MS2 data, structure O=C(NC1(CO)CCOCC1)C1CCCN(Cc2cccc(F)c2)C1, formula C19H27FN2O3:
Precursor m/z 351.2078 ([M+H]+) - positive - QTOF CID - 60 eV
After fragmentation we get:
strong (>30%): 109.0452
medium (5-30%): 83.0293
weak (<5%): 192.1188
